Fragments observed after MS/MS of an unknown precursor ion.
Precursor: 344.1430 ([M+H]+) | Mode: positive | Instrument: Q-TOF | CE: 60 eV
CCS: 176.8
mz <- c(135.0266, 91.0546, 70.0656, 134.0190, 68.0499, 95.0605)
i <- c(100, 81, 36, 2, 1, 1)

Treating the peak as [M+H]+ leaves a neutral of 344.1430 - 1.0073 = 343.1357 Da.
Elemental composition C18H21N3O2S (+0.8 ppm, RDBE 10), picked from 59 formulas within 10 ppm.
Annotated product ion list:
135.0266 C8H7S+, loss of C10H15N3O2
91.0546 C7H7+, loss of C11H15N3O2S; benzyl/tropylium
70.0656 C4H8N+, loss of C14H14N2O2S; pyrrolinium (proline/pyrrolidine immonium)
We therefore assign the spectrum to CC(C)c1nc(C2CCCN2C(=O)C2Cc3ccccc3S2)no1, a compound of formula C18H21N3O2S.
